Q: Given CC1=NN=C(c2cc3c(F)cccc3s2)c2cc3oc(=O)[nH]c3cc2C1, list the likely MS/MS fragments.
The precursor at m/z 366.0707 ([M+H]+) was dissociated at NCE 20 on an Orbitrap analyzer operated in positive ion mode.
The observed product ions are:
325.0451(19%) = C17H10FN2O2S+
366.0718(100%) = C19H13FN3O2S+
